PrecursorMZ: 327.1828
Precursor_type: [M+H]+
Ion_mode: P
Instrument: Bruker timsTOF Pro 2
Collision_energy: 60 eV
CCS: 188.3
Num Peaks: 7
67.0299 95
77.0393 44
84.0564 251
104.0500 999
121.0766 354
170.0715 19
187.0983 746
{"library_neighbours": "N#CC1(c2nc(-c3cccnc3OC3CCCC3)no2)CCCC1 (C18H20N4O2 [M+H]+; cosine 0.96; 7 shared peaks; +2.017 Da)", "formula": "C18H22N4O2", "fragments": "187.0983 C10H11N4+; 77.0393 C6H5+", "smiles": "CCCC(=O)Nc1cc(NC(=O)CCC)nc(-c2ccccc2)n1", "name": "N-(6-butanamido-2-phenylpyrimidin-4-yl)butanamide"}
